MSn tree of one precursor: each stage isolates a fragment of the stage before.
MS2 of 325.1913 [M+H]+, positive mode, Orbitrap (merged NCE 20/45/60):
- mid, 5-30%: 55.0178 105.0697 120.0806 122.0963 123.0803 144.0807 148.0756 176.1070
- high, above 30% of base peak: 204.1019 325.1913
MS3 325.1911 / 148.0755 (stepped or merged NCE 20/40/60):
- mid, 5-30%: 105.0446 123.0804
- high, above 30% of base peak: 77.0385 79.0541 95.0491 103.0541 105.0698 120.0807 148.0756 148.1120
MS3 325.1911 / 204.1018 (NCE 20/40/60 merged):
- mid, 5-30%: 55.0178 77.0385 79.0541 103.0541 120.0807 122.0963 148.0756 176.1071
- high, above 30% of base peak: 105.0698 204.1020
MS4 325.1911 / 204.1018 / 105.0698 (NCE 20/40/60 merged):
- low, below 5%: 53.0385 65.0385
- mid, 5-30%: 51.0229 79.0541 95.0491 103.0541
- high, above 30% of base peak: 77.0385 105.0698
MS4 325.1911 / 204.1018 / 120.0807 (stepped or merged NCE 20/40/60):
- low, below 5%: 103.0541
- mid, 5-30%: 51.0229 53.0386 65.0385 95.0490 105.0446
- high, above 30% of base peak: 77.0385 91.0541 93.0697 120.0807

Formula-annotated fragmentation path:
C20H25N2O2+, minus C11H15NO gives C9H10NO+
C20H25N2O2+, minus C8H11N gives C12H14NO2+, minus C4H5NO2 gives C8H9+
C20H25N2O2+, minus C8H11N gives C12H14NO2+, minus C4H4O2 gives C8H10N+
Question: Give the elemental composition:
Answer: C20H24N2O2
Question: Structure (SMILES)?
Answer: Cc1cc(C)cc(NC(=O)CCC(=O)Nc2cc(C)cc(C)c2)c1
Question: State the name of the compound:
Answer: N,N'-bis(3,5-dimethylphenyl)butanediamide
